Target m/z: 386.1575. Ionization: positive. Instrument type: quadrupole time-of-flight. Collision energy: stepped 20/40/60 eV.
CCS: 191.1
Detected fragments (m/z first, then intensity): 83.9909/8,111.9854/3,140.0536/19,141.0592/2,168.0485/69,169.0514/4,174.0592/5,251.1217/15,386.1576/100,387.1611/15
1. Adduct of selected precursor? [M+H]+
2. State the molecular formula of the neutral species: C17H27N3O3S2
3. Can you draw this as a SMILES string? CC(C)(C)c1ncc(C(=O)N2CCC(N3CCS(=O)(=O)CC3)CC2)s1
